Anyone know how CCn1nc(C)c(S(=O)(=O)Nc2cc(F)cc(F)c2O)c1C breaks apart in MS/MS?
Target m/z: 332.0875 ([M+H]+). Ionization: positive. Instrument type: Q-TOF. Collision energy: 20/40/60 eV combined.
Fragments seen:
95.061 3
96.069 3
97.076 4
108.082 3
109.077 35
124.100 51
145.034 5
187.054 5
189.070 21
332.089 100
